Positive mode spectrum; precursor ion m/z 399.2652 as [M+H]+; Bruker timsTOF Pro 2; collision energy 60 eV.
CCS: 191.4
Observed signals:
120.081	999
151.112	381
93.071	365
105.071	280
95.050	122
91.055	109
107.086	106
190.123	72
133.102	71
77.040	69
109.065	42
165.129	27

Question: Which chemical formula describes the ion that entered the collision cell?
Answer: C24H35N2O3+
Question: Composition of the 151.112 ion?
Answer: C10H15O+
Question: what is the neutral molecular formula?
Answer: C24H34N2O3
Question: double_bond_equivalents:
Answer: 9
Question: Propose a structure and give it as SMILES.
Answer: O=C(CC12CC3CC(CC(O)(C3)C1)C2)NCc1ccccc1CN1CCOCC1
Question: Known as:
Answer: 2-(3-hydroxyadamantan-1-yl)-N-({2-[(morpholin-4-yl)methyl]phenyl}methyl)acetamide
